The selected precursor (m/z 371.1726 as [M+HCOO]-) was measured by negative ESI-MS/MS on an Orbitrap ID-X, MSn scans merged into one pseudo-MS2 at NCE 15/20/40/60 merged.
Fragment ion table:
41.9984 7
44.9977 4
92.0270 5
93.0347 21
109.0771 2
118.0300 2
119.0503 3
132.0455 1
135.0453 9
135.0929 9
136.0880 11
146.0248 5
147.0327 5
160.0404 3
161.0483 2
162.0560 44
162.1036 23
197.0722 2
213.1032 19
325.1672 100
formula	C18H22N4O2
smiles	CC(C)c1nccc(N2CCN(C(=O)c3cccc(O)c3)CC2)n1
